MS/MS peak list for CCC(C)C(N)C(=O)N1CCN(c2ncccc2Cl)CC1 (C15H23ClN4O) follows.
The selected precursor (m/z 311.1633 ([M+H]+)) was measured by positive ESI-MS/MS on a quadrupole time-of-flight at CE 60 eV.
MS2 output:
- ABUNDANT [30-100%]: 155.038
- LESS ABUNDANT [5-30%]: 69.070, 86.097, 111.995, 119.061, 128.027, 129.022, 153.022
Ion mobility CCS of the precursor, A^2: 175.1
